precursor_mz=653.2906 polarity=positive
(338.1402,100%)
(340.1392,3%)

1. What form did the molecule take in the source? [2M+Na]+
2. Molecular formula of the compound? C15H25NO4S
3. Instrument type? Bruker timsTOF Pro 2
4. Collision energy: stepped 20/40/60 eV
5. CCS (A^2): 262.6
